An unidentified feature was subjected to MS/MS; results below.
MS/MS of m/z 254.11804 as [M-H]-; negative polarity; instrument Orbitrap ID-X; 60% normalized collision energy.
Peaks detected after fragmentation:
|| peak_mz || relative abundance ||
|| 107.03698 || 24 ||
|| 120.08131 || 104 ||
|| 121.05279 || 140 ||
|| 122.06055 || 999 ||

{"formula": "C16H17NO2", "smiles": "Cc1ccc(O)c(NC(=O)CCc2ccccc2)c1"}
